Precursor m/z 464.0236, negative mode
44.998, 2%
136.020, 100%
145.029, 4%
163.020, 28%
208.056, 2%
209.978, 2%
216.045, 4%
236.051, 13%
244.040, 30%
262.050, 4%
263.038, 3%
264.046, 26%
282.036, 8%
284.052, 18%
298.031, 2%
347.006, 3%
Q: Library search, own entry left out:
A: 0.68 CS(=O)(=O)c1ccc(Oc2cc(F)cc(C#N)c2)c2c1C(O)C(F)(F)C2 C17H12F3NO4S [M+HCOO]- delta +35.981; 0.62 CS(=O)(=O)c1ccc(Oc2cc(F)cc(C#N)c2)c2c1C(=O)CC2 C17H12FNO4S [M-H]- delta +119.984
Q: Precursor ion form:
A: [M+HCOO]-
Q: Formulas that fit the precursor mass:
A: C17H10F5NO4S (+0.8 ppm), C12H12Cl2FN9OS (+1.8 ppm), C18H6F5N5S (-2.4 ppm); 129 CHNOPSFCl formulas within 5 ppm
Q: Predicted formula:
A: C17H10F5NO4S
Q: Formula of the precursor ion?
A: C18H11F5NO6S-
Q: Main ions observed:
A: 284.052 C16H8F2NO2-, 163.020 C9H4FO2-, 136.020 C7H3FNO-
Q: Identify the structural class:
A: Organooxygen compounds / Ethers
Q: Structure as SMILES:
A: N#Cc1cc(F)cc(Oc2ccc(S(=O)(=O)C(F)F)c3c2CC(F)(F)C3O)c1
Q: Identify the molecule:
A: (Rac)-PT2399
Q: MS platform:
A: Orbitrap ID-X
Q: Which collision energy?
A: NCE 60
